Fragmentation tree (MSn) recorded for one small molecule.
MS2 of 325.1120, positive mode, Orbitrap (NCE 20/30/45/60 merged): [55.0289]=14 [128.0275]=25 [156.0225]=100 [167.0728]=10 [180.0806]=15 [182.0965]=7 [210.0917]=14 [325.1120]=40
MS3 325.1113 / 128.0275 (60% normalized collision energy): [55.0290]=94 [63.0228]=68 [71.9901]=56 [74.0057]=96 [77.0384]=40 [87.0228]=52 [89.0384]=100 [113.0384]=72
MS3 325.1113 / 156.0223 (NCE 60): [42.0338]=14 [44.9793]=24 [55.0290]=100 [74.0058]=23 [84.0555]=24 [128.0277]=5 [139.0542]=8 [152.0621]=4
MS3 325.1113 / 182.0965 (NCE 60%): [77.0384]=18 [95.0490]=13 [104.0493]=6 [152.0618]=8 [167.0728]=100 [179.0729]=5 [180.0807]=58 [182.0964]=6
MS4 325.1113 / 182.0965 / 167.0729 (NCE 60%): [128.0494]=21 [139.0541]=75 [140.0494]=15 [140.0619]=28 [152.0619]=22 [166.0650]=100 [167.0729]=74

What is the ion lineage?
C17H17N4OS+, minus C13H11NO gives C4H6N3S+
C17H17N4OS+, minus C12H11N gives C5H6N3OS+
C17H17N4OS+, minus C4H5N3OS gives C13H12N+, minus CH3 gives C12H9N+
ADDUCT	[M+H]+
FORMULA	C17H16N4OS
SMILES	Cn1cnnc1SCC(=O)N(c1ccccc1)c1ccccc1
